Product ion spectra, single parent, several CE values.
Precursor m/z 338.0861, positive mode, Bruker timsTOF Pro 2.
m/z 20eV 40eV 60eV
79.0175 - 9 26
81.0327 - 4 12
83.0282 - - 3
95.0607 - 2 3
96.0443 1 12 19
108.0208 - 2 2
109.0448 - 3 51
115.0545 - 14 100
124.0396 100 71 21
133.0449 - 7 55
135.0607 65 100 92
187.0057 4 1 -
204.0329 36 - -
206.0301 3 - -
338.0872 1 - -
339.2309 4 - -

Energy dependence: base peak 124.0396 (C6H6NO2+) at low CE -> 115.0545 (C9H7+) at high CE.
ADDUCT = [M+H]+
FORMULA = C16H16FNO4S
SMILES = CS(=O)(=O)Cc1ccc(C(=O)NC2CCc3c(F)cccc32)o1
